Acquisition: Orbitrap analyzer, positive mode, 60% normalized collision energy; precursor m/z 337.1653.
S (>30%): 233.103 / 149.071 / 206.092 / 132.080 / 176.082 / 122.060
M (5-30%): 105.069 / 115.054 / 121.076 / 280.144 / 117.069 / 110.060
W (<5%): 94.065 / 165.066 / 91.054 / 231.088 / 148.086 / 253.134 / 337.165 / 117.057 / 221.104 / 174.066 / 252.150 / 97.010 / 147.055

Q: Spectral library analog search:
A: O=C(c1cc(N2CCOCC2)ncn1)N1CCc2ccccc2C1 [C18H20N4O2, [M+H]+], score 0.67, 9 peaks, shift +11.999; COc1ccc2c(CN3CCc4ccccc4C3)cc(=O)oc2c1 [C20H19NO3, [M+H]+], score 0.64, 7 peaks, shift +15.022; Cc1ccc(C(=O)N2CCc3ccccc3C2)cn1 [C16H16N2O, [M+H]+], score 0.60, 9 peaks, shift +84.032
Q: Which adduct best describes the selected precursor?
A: [M+H]+
Q: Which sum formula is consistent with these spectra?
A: C19H20N4O2
Q: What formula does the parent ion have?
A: C19H21N4O2+
Q: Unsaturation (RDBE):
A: 12
Q: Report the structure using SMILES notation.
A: Cc1cnc2c(c1N1CCc3ccccc3C1)c(=O)n(C)c(=O)n2C
